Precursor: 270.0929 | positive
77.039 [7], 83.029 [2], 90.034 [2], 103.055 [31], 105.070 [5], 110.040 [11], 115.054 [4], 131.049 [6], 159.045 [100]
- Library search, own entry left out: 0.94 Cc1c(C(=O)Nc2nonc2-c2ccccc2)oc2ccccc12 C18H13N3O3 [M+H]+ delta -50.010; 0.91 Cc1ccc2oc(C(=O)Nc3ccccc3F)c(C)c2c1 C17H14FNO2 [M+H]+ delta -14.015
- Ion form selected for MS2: [M+H]+
- Formulas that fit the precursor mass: C9H12FN7S (-1.0 ppm), C16H12FNO2 (+1.5 ppm), C11H15F4NS (-1.9 ppm), C11H13ClFN5 (+4.7 ppm), C10H14F3NO4 (-6.9 ppm); 24 CHNOPSFCl formulas within 10 ppm
- State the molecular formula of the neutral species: C16H12FNO2
- Major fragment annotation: 159.045 C10H7O2+, 131.049 C9H7O+, 110.040 C6H5FN+, 103.055 C8H7+, 77.039 C6H5+
- Give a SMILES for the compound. c1(C)c(C(=O)Nc2ccccc2F)oc2ccccc12
- Instrument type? Bruker timsTOF Pro 2
- Energy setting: 40 eV
- Collision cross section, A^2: 158.6
